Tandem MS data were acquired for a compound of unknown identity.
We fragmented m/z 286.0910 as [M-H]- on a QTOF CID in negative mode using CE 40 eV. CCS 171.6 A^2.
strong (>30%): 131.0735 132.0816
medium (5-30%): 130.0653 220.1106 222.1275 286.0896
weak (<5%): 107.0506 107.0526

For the [M-H]- case the neutral comes to 286.0910 + 1.0073 = 287.0983 Da.
A 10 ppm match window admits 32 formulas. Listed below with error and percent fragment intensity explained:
C8H19ClFN5OS 0.0 ppm, 92%
C7H19FN5O2PS +0.6 ppm, 100%
C16H17NO2S +1.0 ppm, 100%
C13H18FNO3S -3.0 ppm, 100%
C11H18ClN5S +3.9 ppm, 88%
Tie-break: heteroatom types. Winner C16H17NO2S (+1.0 ppm, RDBE 9); runner-up C13H18FNO3S needs more element kinds.
Explaining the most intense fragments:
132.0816 C9H10N-, loss of C7H6O2S
131.0735 C9H9N-, loss of C7H7O2S
130.0653 C9H8N-, loss of C7H8O2S
Product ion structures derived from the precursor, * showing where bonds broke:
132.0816 *Nc1ccc2c(c1)CCC2
131.0735 *Nc1ccc2c(c1)CCC2
130.0653 *Nc1ccc2c(c1)CCC2
Best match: N-(2,3-dihydro-1H-inden-5-yl)-4-methylbenzene-1-sulfonamide (C16H17NO2S), SMILES Cc1ccc(S(=O)(=O)Nc2ccc3c(c2)CCC3)cc1
